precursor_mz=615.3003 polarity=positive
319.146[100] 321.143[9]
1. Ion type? [2M+Na]+
2. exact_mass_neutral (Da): 296.1558
3. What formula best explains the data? C15H24N2O2S
4. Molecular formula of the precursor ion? C30H48N4NaO4S2+
5. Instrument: Bruker timsTOF Pro 2
6. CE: 40 eV
7. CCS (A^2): 232.8
